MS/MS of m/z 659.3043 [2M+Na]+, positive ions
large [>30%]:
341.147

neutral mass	318.1580
formula	C17H22N2O4
instrument	Bruker timsTOF Pro 2
collision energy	40 eV
ccs	249.0
